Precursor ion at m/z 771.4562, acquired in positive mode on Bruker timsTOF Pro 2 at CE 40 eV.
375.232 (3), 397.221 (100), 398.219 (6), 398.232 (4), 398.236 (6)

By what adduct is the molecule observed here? [2M+Na]+. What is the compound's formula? C20H30N4O3. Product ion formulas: 397.221 C20H30N4NaO3+.
